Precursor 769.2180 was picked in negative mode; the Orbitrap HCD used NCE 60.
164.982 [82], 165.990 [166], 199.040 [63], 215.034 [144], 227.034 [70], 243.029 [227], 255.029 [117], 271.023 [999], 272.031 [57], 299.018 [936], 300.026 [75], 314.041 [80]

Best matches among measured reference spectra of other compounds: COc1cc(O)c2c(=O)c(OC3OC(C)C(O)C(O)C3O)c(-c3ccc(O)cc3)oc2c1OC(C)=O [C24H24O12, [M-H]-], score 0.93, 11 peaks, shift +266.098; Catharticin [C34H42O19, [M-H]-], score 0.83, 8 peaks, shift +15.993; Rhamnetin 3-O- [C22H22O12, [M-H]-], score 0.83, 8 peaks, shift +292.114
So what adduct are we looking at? [M-H]-
Exact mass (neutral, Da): 770.2269
State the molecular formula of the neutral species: C34H42O20
For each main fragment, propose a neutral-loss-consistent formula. 314.041 C16H10O7-; 300.026 C15H8O7-; 299.018 C15H7O7-; 271.023 C14H7O6-; 255.029 C14H7O5-
What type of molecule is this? Flavonoid glycosides
Putative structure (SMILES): COc1c(O)cc2oc(-c3ccc(O)cc3)c(OC3OC(COC4OC(C)C(O)C(O)C4O)C(O)C(O)C3OC3OC(C)C(O)C(O)C3O)c(=O)c2c1O
